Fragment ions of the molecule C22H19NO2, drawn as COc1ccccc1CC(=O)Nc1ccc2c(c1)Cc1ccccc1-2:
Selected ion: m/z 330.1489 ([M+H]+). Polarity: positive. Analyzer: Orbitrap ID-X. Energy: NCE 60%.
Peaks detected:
peak_mz	intensity	ion
65.039	0.04	C5H5+
91.054	0.84	C7H7+
93.070	0.30	C7H9+
107.049	0.05	C7H7O+
109.065	0.33	C7H9O+
121.065	1.00	C8H9O+
165.071	0.07	C13H9+
180.082	0.03	C13H10N+
181.089	0.03	C13H11N+
182.097	0.30	C13H12N+
